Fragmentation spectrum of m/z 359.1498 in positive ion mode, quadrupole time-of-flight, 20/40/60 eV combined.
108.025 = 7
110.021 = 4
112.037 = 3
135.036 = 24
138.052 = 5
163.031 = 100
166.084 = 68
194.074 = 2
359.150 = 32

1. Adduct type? [M+H]+
2. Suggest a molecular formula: C16H18F4N4O
3. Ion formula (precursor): C16H19F4N4O+
4. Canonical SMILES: CN(C(=O)c1ccc2[nH]cnc2c1F)C1CCN(CC(F)(F)F)CC1
